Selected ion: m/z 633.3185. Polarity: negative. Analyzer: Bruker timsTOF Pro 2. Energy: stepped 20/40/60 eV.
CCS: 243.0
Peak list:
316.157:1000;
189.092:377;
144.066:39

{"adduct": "[2M-H]-", "formula": "C18H23NO4", "groups": "carboxylic acid; amide; benzene ring; morpholine", "smiles": "O=C(O)CC1CN(C(=O)CC2CCc3ccccc3C2)CCO1", "name": "2-{4-[2-(1,2,3,4-tetrahydronaphthalen-2-yl)acetyl]morpholin-2-yl}acetic acid"}
